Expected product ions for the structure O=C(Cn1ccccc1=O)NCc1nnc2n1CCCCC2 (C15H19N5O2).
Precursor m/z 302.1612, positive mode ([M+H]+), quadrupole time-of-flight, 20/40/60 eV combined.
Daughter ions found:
78.035 | 5 "C5H4N+"; 80.051 | 33 "C5H6N+"; 96.057 | 4 "C4H6N3+"; 96.082 | 3; 108.045 | 38 "C6H6NO+"; 136.040 | 42 "C7H6NO2+"; 138.103 | 17 "C7H12N3+"; 150.103 | 32 "C8H12N3+"; 165.114 | 4 "C8H13N4+"; 167.130 | 95 "C8H15N4+"; 284.151 | 2 "C15H18N5O+"; 302.162 | 100 "C15H20N5O2+"
Collision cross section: 168.4
